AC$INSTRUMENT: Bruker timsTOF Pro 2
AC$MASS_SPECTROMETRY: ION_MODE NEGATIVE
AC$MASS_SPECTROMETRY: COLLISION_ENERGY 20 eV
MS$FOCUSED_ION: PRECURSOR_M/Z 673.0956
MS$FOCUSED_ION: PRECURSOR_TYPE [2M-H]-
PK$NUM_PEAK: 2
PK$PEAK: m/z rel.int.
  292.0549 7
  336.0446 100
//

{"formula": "C16H13ClFNO4", "smiles": "COc1ccc(CC(=O)Nc2ccc(C(=O)O)c(Cl)c2)cc1F"}
